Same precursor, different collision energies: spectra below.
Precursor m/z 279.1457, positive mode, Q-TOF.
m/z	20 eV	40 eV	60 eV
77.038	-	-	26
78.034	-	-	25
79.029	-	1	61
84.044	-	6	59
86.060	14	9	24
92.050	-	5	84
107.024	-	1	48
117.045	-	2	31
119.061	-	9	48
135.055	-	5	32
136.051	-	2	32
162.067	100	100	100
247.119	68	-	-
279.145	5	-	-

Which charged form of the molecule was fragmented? [M+H]+. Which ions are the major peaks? 247.119 C12H15N4O2+, 162.067 C8H8N3O+, 136.051 C6H6N3O+, 119.061 C7H7N2+, 117.045 C7H5N2+, 107.024 C5H3N2O+, 86.060 C4H8NO+, 84.044 C4H6NO+. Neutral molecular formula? C13H18N4O3. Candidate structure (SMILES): C(=O)(Nc1ccc(C2CC2)nn1)N1CCOC(OC)C1.
